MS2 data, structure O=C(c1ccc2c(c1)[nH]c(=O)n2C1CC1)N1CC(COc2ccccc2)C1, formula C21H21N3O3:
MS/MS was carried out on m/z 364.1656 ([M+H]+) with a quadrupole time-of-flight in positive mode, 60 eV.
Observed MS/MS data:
strong (>30%): 77.0389 [C6H5+] 91.0550 [C7H7+] 130.0534 [C8H6N2+] 130.0660 [C9H8N+] 133.0404 [C7H5N2O+] 161.0351 [C8H5N2O2+] 173.0715 [C10H9N2O+] 201.0662 [C11H9N2O2+]
medium (5-30%): 103.0548 [C8H7+] 105.0453 [C6H5N2+] 107.0499 [C7H7O+] 118.0659 [C8H8N+] 132.0330 [C7H4N2O+] 145.0767 [C9H9N2+] 158.0485 [C9H6N2O+] 171.0559 [C10H7N2O+]
Ion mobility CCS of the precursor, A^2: 194.9
